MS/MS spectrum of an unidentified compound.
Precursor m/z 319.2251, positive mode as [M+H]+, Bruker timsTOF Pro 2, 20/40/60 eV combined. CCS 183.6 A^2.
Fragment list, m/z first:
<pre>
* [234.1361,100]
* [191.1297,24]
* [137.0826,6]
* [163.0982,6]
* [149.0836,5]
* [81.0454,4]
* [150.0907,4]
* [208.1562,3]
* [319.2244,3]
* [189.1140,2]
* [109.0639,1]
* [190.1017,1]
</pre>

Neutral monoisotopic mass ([M+H]+): 319.2251 - 1.0073 = 318.2178 Da
14 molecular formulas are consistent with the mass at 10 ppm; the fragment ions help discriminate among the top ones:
C13H27FN6O2 -0.4 ppm, 86%
C14H31N4O2P -2.0 ppm, 73%
C15H31ClN4O -2.6 ppm, 69%
C16H26N6O +3.2 ppm, 99%
The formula C16H26N6O best accounts for the observed fragments, at +3.2 ppm and RDBE 7.
Identify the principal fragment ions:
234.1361 C11H16N5O+, loss of C5H11N
191.1297 C10H15N4+, loss of C6H12N2O
163.0982 C8H11N4+, loss of C8H16N2O
149.0836 C7H9N4+, loss of C9H18N2O
137.0826 C6H9N4+, loss of C10H18N2O
Which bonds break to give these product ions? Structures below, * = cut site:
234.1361 *C(=O)NCC1CCCN1c1cc(NC)ncn1
191.1297 *CC1CCCN1c1cc(NC)ncn1
149.0836 *CCN(*)c1cc(NC)ncn1
137.0826 *CN(*)c1cc(NC)ncn1
Compound: CNc1cc(N2CCCC2CNC(=O)NCC=C(C)C)ncn1; Formula: C16H26N6O
